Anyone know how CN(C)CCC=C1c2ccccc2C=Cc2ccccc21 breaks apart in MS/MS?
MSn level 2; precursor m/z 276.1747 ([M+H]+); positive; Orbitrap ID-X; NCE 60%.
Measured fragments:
215.0862 100 C17H11+
216.0941 48 C17H12+
84.0809 25 C5H10N+
58.0652 25 C3H8N+
191.0860 21 C15H11+
115.0544 13 C9H7+
153.0701 12 C12H9+
203.0861 12 C16H11+
204.0939 10 C16H12+
205.1019 9 C16H13+
190.0781 9 C15H10+
202.0781 8 C16H10+
229.1019 6 C18H13+
228.0942 5 C18H12+
42.0340 4 C2H4N+
178.0783 4 C14H10+
